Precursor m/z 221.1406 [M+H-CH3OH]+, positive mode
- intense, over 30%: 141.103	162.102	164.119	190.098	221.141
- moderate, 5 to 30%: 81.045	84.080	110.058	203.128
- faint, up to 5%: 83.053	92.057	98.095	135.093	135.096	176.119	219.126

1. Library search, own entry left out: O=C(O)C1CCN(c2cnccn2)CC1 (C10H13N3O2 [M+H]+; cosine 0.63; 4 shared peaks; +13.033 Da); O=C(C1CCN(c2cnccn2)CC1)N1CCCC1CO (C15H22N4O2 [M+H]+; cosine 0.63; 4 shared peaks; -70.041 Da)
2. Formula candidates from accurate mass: C9H21FN4O3 (-0.9 ppm), C12H20N4O2 (+3.6 ppm), C11H25ClN2O2 (-3.6 ppm), C7H21ClN8 (+7.0 ppm); 7 CHNOPSFCl formulas within 10 ppm
3. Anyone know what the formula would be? C12H20N4O2
4. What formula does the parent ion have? C11H17N4O+
5. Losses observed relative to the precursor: H2O (water) to 203.128; CH5N (methylamine) to 190.098; CH3NO (formamide (or NH3 + CO)) to 176.119
6. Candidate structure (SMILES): CNC(=O)C1(COC)CCCN1Cc1cc[nH]n1
7. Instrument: Bruker timsTOF Pro 2
8. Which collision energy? 20 eV
9. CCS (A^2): 143.5
